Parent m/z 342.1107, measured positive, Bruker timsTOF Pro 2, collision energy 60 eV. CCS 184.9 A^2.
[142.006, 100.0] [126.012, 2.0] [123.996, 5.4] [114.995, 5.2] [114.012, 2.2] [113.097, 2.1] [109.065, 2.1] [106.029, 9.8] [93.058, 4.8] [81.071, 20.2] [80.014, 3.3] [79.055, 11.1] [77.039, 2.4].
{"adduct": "[M+H]+", "formula": "C16H20ClNO5", "diagnostic_ions": "77.039 = phenyl", "smiles": "OC(=O)COc1ccc(NC(=O)C2(OC)CCCCC2)cc1Cl", "name": "2-[2-chloro-4-(1-methoxycyclohexaneamido)phenoxy]acetic acid"}
